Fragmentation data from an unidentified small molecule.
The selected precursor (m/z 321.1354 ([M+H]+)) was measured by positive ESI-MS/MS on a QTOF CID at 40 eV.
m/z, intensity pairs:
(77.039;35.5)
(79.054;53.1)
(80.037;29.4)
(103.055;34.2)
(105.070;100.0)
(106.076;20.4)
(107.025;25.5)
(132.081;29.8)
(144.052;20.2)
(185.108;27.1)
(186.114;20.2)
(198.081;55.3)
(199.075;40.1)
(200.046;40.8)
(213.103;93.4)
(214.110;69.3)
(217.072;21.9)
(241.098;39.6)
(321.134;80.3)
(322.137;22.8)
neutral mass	320.1273
precursor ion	C18H17N4O2+
formula	C18H16N4O2
smiles	Cc1ccc(Oc2ccc(NC(=O)c3ccnnc3)cn2)cc1C
name	N-[6-(3,4-dimethylphenoxy)pyridin-3-yl]pyridazine-4-carboxamide
